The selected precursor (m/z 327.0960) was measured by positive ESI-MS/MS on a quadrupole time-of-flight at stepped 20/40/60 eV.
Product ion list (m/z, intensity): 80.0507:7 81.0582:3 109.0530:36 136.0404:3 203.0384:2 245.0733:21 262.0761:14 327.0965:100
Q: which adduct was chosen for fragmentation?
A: [M+H]+
Q: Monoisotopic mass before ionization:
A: 326.0878
Q: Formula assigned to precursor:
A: C15H14F3N2O3+
Q: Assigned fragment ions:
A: 262.0761 C13H11FN2O3+; 81.0582 C5H7N+
Q: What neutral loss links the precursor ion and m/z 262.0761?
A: C2H3F2
Q: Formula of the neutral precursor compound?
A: C15H13F3N2O3
Q: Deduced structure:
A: Cn1cc(C(=O)Nc2ccc(F)cc2OCC(F)F)ccc1=O
